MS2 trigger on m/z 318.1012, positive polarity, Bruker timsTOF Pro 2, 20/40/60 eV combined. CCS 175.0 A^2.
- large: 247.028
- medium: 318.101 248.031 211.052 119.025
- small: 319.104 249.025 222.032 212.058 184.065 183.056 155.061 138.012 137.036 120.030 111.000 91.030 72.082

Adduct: [M+H]+
Formula: C16H16ClN3O2
Smiles: O=C(Nc1ccnc(Oc2ccccc2Cl)c1)N1CCCC1
